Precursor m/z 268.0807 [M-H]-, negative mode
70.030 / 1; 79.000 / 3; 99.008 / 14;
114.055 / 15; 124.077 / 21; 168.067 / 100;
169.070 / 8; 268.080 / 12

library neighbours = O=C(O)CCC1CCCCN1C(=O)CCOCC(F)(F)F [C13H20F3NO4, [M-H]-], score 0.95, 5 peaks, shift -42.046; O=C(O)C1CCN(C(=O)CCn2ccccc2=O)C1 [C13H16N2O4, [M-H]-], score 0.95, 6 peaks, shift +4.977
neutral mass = 269.0875
candidate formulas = C8H17ClFN5S (+0.9 ppm), C10H14F3NO4 (+1.8 ppm), C8H19N3O3S2 (+4.4 ppm), C10H17F2NO3S (-6.5 ppm), C8H11F4N5O (-7.4 ppm); 21 CHNOPSFCl formulas within 10 ppm
formula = C10H14F3NO4
fragments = 168.067 C8H10NO3-; 124.077 C7H10NO-; 114.055 C5H8NO2-; 99.008 C2H2F3O-; 79.000 C2HF2O-
name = 1-[3-(2,2,2-trifluoroethoxy)propanoyl]pyrrolidine-3-carboxylic acid
smiles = O=C(O)C1CCN(C(=O)CCOCC(F)(F)F)C1
instrument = Bruker timsTOF Pro 2
collision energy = 20 eV
ccs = 156.3
